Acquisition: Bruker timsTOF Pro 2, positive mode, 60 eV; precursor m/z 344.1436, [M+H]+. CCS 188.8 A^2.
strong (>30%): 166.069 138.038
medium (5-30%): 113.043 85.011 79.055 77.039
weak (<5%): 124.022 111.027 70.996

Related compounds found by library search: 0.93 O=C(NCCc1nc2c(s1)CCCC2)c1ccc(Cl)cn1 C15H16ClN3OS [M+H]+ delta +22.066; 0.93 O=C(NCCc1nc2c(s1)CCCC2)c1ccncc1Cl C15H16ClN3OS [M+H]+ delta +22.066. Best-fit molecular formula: C18H21N3O2S. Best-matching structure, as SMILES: Cc1ccc(NC(=O)C(=O)NC(C)c2nc3c(s2)CCCC3)cc1.
